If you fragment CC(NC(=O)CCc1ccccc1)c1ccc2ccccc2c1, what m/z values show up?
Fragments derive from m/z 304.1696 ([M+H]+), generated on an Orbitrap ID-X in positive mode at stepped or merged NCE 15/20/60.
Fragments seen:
mass:
155.0854, 150.0912, 153.0698, 105.0696, 154.0776, 91.0539, 133.0647, 129.0697
I(rel):
1.00, 0.25, 0.16, 0.12, 0.07, 0.05, 0.04, 0.04
ion:
C12H11+, C9H12NO+, C12H9+, C8H9+, C12H10+, C7H7+, C9H9O+, C10H9+
